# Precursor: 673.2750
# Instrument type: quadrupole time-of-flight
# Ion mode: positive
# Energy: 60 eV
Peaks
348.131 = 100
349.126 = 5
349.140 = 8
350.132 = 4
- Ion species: [2M+Na]+
- MolecularFormula: C18H19N3O3
